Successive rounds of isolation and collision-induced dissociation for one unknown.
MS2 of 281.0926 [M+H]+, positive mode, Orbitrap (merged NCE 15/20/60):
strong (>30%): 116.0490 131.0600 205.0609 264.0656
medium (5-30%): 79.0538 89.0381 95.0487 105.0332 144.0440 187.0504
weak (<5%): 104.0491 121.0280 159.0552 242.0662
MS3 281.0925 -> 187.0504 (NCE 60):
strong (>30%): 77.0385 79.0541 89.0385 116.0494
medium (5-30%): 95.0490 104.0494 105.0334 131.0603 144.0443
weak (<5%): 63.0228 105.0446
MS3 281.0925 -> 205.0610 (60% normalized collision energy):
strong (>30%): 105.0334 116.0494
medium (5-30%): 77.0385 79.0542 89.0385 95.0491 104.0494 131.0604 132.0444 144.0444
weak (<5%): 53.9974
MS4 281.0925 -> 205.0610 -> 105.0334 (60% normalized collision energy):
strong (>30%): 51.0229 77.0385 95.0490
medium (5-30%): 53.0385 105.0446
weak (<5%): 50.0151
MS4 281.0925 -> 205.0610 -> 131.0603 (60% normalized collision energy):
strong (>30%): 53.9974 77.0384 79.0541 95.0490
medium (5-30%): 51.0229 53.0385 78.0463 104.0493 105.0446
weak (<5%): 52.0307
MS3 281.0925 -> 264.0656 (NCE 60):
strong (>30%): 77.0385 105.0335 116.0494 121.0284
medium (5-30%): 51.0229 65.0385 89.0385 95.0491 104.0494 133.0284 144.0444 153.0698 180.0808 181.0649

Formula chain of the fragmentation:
C16H13N2O3+ -(C6H6O)-> C10H7N2O2+
C16H13N2O3+ -(C6H4)-> C10H9N2O3+
C16H13N2O3+ -(H3N)-> C16H10NO3+
Formula	C16H12N2O3
Smiles	c1ccc(Oc2oc(-c3ccccc3)nc2C(N)=O)cc1
